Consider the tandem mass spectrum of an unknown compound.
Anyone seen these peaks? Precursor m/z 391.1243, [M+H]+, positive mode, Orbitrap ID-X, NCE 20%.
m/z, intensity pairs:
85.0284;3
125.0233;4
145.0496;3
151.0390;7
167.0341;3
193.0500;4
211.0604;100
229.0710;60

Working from [M+H]+: M = 391.1243 - 1.0073 = 390.1170 Da.
Q: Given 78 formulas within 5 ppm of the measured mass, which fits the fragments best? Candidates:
C17H26O6S2 -0.1 ppm, 100%
C12H19ClN8O5 +0.8 ppm, 100%
C11H19N8O6P +1.3 ppm, 100%
C17H18N4O7 -1.3 ppm, 100%
C16H22O11 +2.1 ppm, 100%
Equal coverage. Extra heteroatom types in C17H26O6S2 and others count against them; C16H22O11 stands (+2.1 ppm, RDBE 6).
Product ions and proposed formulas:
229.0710 C10H13O6+, loss of an anhydrohexose (C6H10O5)
211.0604 C10H11O5+, loss of a hexose (C6H12O6)
193.0500 C10H9O4+, loss of C6H14O7
151.0390 C8H7O3+, loss of C8H16O8
125.0233 C6H5O3+, loss of C10H18O8
Candidate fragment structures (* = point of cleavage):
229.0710 *OC1OC=C(C(=O)O)C2CC(=O)OC(C)C12
211.0604 *C1OC=C(C(=O)O)C2CC(=O)OC(C)C12
193.0500 *C(=O)C1=COC(*)C2C(C)OC(=O)CC12
Match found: C16H22O11 / CC1OC(=O)CC2C(C(=O)O)=COC(OC3OC(CO)C(O)C(O)C3O)C12
Which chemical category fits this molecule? Organooxygen compounds
